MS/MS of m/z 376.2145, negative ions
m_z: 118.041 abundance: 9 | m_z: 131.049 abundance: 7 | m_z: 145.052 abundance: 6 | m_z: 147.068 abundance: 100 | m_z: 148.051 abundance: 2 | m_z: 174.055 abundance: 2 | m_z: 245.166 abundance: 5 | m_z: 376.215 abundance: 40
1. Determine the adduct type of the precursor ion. [M-H]-
2. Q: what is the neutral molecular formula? C22H27N5O
3. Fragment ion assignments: 245.166 C15H21N2O-, 147.068 C7H7N4-, 145.052 C7H5N4-, 118.041 C6H4N3-
4. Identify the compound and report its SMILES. CC(C(=O)NCc1nc2cccnc2[nH]1)N1CCC(Cc2ccccc2)CC1
5. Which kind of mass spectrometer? Bruker timsTOF Pro 2
6. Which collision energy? 40 eV
7. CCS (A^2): 194.8
